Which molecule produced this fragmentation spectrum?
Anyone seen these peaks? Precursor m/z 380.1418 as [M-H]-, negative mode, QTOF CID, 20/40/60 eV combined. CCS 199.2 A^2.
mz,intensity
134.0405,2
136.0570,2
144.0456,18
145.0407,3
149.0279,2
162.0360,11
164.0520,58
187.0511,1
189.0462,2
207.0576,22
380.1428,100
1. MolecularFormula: C21H20FN3O3
2. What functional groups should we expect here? amide; lactam; benzene ring; aryl fluoride
3. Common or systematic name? rac-7-fluoro-2-oxo-N-[(2R,3S)-6-oxo-2-phenylpiperidin-3-yl]-1,2,3,4-tetrahydroquinoline-6-carboxamide
4. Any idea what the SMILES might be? O=C1CCc2cc(C(=O)NC3CCC(=O)NC3c3ccccc3)c(F)cc2N1
